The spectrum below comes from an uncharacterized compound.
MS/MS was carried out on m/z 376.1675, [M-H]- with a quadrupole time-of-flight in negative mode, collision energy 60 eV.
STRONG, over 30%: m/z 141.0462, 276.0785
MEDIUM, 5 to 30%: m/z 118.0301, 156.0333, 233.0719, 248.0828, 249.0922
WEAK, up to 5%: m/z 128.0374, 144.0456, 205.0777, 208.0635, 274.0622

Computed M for [M-H]-: 376.1675 + 1.0073 = 377.1748
Neutral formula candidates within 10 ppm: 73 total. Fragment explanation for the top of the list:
C15H23N9OS +0.4 ppm, 86%
C13H25FN7O3P +1.9 ppm, 85%
C22H23N3O3 +2.2 ppm, 99%
C17H24ClN7O +4.5 ppm, 83%
C16H24N7O2P +4.9 ppm, 71%
Best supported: C22H23N3O3, mass error +2.2 ppm, RDBE 13.
Product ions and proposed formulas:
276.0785 C16H10N3O2-, loss of C6H12O
248.0828 C15H10N3O-, loss of C7H12O2
233.0719 C15H9N2O-, loss of C7H13NO2
205.0777 C14H9N2-, loss of C8H13NO3
141.0462 C9H5N2-, loss of C13H17NO3
Product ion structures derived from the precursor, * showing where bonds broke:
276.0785 *Oc1cccc(-c2cc(NC(*)=O)n(-c3ccccc3)n2)c1
248.0828 *Nc1cc(-c2cccc(O*)c2)nn1-c1ccccc1
233.0719 *Oc1cccc(-c2cc(*)n(-c3ccccc3)n2)c1
141.0462 *c1cc(*)n(-c2ccccc2)n1
Assigned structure COc1cccc(-c2cc(NC(=O)C3CCOCC3)n(-c3ccccc3)n2)c1; molecular formula C22H23N3O3.
Isomeric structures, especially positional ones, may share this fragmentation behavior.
